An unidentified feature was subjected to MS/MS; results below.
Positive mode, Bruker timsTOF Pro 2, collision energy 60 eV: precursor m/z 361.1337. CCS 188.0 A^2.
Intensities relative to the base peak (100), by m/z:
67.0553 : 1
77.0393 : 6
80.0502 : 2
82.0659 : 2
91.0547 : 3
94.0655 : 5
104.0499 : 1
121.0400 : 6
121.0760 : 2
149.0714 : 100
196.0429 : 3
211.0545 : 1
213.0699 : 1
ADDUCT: [M+H]+
NEUTRAL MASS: 360.1256
PRECURSOR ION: C17H21N4O3S+
FRAGMENTS: 196.0429 C9H10NO2S+; 149.0714 C8H9N2O+; 121.0400 C6H5N2O+; 94.0655 C6H8N+
FORMULA: C17H20N4O3S
RDBE: 10
GROUPS: carboxylic acid; amide; piperidine; pyrazole; thiazole
SMILES: O=C(O)c1cnc(C2CCN(C(=O)c3n[nH]c4c3CCCC4)CC2)s1
